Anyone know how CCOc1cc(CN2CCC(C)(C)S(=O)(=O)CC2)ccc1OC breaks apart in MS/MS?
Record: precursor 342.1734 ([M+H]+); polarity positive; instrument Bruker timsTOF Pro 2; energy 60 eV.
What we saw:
79.055 2.5 <C6H7+> / 91.055 2.5 <C7H7+> / 94.042 28.2 <C6H6O+> / 107.050 2.8 <C7H7O+> /
109.065 3.4 <C7H9O+> / 122.037 51.9 <C7H6O2+> / 137.060 100.0 <C8H9O2+> / 165.092 15.7 <C10H13O2+>
CCS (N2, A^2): 181.8
